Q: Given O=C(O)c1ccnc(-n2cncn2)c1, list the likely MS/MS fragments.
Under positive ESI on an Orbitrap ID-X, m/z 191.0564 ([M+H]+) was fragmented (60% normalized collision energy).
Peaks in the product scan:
S [over 30%]: m/z 66.034, 140.034
M [5 to 30%]: m/z 164.045, 104.013 [C6H2NO+], 122.023 [C6H4NO2+], 76.018 [C5H2N+], 94.028 [C5H4NO+]
W [up to 5%]: m/z 67.018, 56.049, 53.002, 80.013
